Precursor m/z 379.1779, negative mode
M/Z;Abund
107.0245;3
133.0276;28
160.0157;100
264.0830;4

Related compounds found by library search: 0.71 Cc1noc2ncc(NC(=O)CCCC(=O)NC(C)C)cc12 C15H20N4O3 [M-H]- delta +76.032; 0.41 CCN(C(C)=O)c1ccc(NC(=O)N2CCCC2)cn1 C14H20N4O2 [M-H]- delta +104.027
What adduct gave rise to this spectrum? [M-H]-
Formulas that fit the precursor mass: C21H24N4O3 (+0.9 ppm), C18H33FO3S2 (-0.9 ppm), C10H27ClF2N8O3 (-2.9 ppm), C11H28N10OS2 (-9.8 ppm); 68 CHNOPSFCl formulas within 10 ppm
What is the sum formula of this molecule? C21H24N4O3
Which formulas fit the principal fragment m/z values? 160.0157 C7H2N3O2-
Compound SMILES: Cc1ccccc1C(=O)NC(CC(C)C)C(=O)Nc1cnc2onc(C)c2c1
MS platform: Bruker timsTOF Pro 2
Collision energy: 40 eV
Collision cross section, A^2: 218.4
